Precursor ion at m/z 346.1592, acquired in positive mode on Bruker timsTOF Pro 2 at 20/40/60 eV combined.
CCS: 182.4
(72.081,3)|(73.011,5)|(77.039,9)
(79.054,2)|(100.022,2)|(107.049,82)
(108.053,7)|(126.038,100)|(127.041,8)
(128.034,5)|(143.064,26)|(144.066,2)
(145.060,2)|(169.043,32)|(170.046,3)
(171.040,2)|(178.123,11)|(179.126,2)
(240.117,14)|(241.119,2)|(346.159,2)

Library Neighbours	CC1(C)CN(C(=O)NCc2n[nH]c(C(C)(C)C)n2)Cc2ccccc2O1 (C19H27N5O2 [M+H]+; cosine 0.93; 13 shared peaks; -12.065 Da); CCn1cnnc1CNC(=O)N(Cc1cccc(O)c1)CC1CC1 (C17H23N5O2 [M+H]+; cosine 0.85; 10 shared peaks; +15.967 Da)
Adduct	[M+H]+
Neutral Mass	345.1511
Formula	C18H23N3O2S
Precursor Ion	C18H24N3O2S+
Smiles	Cc1csc(C(C)NC(=O)N(Cc2ccc(O)cc2)CC2CC2)n1
